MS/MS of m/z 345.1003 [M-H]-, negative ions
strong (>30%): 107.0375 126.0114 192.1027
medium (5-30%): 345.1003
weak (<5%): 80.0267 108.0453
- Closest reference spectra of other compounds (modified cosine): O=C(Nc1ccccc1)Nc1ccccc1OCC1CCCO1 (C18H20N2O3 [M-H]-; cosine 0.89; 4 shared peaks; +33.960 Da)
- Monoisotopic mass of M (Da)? 346.1084
- Candidate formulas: C14H17F3N4OS (+0.2 ppm), C18H19ClN2O3 (-2.4 ppm), C9H21ClFN6O3P (-2.8 ppm); 45 CHNOPSFCl formulas within 5 ppm
- Identify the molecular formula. C18H19ClN2O3
- Formula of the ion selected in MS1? C18H18ClN2O3-
- Major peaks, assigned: 192.1027 C11H14NO2-, 126.0114 C6H5ClN-
- Annotated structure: O=C(Nc1ccc(Cl)cc1)Nc1cccc(OCC2CCCO2)c1
- Instrument: Orbitrap ID-X, MSn scans merged into one pseudo-MS2
- Energy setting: stepped or merged NCE 15/20/30/40/60
